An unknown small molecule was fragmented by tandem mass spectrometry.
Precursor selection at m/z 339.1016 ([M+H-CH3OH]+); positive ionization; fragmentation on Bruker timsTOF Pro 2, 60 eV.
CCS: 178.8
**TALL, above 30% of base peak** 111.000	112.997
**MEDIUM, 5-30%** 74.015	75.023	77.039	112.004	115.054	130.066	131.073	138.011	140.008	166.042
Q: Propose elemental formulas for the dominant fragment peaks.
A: 130.066 C9H8N+, 111.000 C6H4Cl+, 77.039 C6H5+, 75.023 C6H3+, 74.015 C6H2+
Q: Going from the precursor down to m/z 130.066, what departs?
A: C9H8ClN3O
Q: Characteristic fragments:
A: 77.039 = phenyl
Q: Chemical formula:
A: C19H19ClN4O2
Q: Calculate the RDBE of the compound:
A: 12
Q: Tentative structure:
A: CCc1c(C(=O)Nc2cccc(COC)c2)nnn1-c1cccc(Cl)c1
